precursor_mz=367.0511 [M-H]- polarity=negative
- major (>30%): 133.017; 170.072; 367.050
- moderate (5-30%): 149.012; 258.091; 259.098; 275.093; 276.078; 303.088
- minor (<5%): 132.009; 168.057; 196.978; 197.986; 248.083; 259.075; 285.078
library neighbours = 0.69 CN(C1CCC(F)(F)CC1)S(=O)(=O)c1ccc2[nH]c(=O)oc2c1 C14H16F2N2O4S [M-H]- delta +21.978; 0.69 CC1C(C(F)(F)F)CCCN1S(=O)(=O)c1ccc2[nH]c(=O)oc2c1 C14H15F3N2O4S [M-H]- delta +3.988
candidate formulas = C17H18ClFN2S2 (-0.1 ppm), C17H12N4O4S (+1.2 ppm), C18H5FN8O (+3.6 ppm), C23H7F3N2 (+6.1 ppm), C10H21FO9S2 (-7.4 ppm); 169 CHNOPSFCl formulas within 10 ppm
formula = C17H12N4O4S
fragments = 170.072 C10H8N3-; 132.009 C7H2NO2-
smiles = c1(NS(=O)(=O)c2ccc3[nH]c(=O)oc3c2)cnc(-c2ccccc2)nc1
instrument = Bruker timsTOF Pro 2
collision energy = 40 eV
ccs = 185.9
